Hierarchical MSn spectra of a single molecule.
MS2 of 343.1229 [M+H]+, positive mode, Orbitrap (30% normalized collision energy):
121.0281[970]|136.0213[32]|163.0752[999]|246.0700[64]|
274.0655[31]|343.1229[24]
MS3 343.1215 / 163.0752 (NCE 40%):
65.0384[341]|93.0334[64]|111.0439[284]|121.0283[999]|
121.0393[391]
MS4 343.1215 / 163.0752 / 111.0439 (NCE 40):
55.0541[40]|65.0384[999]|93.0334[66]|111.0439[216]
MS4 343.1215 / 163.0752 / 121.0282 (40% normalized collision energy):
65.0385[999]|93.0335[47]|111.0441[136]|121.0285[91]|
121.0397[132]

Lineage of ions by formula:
C17H19N4O2S+, minus C7H8N4S gives C10H11O2+, minus C4H4 gives C6H7O2+
C17H19N4O2S+, minus C7H8N4S gives C10H11O2+, minus C3H6 gives C7H5O2+
- Which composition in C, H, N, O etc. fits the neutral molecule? C17H18N4O2S
- Structural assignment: CC(C)Oc1ccc(C(=O)NCc2cn(-c3ccsc3)nn2)cc1
